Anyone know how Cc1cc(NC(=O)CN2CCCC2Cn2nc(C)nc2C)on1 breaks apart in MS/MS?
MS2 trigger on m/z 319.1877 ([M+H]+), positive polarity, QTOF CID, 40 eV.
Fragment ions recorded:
96.081	100	C6H10N+
124.076	90	C7H10NO+
82.029	16	C4H4NO+
84.081	13	C5H10N+
111.056	13	C5H7N2O+
142.087	11
139.051	11	C6H7N2O2+
141.103	10	C7H13N2O+
